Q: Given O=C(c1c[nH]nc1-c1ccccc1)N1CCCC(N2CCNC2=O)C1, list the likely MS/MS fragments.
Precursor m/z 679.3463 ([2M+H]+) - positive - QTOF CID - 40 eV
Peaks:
High (over 30%)	170.129 [C8H16N3O+]	340.176 [C18H22N5O2+]
